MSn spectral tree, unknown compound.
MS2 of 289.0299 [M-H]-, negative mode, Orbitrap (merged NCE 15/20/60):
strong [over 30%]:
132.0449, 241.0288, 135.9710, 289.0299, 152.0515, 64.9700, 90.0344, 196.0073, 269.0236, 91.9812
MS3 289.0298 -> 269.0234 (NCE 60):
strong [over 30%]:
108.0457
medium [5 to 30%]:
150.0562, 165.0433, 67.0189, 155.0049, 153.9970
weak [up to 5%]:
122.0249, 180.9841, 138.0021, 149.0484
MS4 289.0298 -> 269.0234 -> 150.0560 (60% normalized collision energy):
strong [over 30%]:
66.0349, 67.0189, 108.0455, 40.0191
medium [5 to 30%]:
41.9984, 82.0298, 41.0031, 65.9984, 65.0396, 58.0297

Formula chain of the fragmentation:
C10H10FN2O5S- -(FH)-> C10H9N2O5S-
Formula: C10H11FN2O5S
Smiles: CC(=O)Nc1ccc(S(=O)(=O)NCC(=O)O)c(F)c1
